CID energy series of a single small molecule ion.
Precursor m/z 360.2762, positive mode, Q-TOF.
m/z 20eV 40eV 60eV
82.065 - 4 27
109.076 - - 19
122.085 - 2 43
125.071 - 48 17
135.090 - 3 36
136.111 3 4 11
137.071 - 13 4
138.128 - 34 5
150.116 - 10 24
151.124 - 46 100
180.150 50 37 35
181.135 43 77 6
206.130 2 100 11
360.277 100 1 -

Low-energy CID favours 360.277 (C20H34N5O+), whereas high-energy CID favours 151.124 (C9H15N2+).
adduct: [M+H]+
fragments: 206.130 C11H16N3O+; 181.135 C10H17N2O+; 180.150 C10H18N3+; 151.124 C9H15N2+; 150.116 C9H14N2+; 138.128 C9H16N+; 137.071 C7H9N2O+; 136.111 C9H14N+
formula: C20H33N5O
smiles: C=C(C)CN1CCC(NC(=O)N2CCc3c(nc(C(C)C)n3C)C2)CC1
